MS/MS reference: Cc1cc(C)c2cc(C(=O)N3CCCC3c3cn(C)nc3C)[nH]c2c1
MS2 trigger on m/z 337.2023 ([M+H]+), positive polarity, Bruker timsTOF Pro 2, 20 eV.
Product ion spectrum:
strong (>30%): 172.0763 [C11H10NO+] 337.2029 [C20H25N4O+]
medium (5-30%): 192.1140 [C10H14N3O+] 241.1342 [C15H17N2O+]
weak (<5%): 146.0971 [C10H12N+] 149.1080 [C9H13N2+] 166.1349 [C9H16N3+]
CCS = 194.8
